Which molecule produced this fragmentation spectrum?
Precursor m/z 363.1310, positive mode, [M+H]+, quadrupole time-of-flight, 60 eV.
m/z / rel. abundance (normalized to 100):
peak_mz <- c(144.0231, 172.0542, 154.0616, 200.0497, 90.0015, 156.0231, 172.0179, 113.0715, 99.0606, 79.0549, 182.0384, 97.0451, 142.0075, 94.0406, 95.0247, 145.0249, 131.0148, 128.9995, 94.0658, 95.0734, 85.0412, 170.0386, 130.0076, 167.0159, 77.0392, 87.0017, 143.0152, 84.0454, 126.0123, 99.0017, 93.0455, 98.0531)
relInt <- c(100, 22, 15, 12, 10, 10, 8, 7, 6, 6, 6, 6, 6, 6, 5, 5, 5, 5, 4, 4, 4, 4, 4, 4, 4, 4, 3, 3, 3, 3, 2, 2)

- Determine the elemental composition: C14H20F2N4O3S
- Which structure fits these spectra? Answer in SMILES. O=C(COc1nsnc1N1CCOCC1)NCC1CCCC1(F)F
